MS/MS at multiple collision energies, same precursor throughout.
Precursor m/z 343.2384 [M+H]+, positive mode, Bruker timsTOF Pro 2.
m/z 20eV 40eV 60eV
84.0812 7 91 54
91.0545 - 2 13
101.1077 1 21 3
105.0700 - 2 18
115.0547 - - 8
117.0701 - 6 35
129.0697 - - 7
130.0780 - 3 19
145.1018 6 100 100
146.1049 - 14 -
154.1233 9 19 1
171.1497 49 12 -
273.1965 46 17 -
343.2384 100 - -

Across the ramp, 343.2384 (C21H31N2O2+) is the base peak at the low end and 145.1018 (C11H13+) at the high end.
FORMULA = C21H30N2O2
SMILES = C1(NC(=O)Cc2ccc3c(c2)CCCC3)CCN(C(=O)C(C)C)CC1
